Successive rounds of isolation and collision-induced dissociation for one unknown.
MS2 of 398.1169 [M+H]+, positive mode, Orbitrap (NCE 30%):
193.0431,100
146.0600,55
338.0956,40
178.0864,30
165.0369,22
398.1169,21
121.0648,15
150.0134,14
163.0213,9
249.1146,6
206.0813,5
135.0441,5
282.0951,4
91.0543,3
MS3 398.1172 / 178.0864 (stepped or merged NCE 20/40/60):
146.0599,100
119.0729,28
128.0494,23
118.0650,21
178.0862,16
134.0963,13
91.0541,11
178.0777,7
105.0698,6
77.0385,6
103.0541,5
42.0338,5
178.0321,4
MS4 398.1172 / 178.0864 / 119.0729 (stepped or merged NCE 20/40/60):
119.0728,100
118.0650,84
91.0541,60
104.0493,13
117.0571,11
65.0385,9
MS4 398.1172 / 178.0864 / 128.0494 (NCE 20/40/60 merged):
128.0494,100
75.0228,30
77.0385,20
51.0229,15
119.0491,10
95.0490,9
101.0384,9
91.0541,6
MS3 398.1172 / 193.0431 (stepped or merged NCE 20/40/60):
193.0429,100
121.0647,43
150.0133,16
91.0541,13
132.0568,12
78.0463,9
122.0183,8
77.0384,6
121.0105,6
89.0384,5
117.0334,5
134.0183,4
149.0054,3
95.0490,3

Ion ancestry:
C20H20N3O4S+, minus C10H8N2O2S gives C10H12NO2+, minus C2H3O2 gives C8H9N+
C20H20N3O4S+, minus C10H8N2O2S gives C10H12NO2+, minus CH6O2 gives C9H6N+
C20H20N3O4S+, minus C11H11NO3 gives C9H9N2OS+
formula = C20H19N3O4S
smiles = c1(OC)ccc(-c2nnsc2C(=O)NC(Cc2ccccc2)C(=O)OC)cc1
